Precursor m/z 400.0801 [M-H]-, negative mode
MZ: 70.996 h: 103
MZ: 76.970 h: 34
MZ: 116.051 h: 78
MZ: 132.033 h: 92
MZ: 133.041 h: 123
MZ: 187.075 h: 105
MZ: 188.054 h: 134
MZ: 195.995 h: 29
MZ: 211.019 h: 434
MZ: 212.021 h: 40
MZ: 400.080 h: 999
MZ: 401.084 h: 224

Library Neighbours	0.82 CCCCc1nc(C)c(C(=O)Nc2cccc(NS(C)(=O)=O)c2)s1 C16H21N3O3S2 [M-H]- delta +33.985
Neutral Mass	401.0868
Candidate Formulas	C13H18F3N3O6S (+1.3 ppm), C19H19N3O3S2 (+1.5 ppm), C30H11NO (+8.3 ppm); 185 CHNOPSFCl formulas within 10 ppm
Formula	C19H19N3O3S2
Fragments	188.054 C11H10NS-, 133.041 C7H5N2O-, 132.033 C7H4N2O-, 76.970 CHO2S-
Groups	amide; aniline nitrogen; sulfonamide; benzene ring; thiazole
Smiles	c1ccccc1Cc1nc(C)c(C(=O)Nc2cccc(NS(C)(=O)=O)c2)s1
Instrument	Bruker timsTOF Pro 2
Collision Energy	stepped 20/40/60 eV
Ccs	191.2
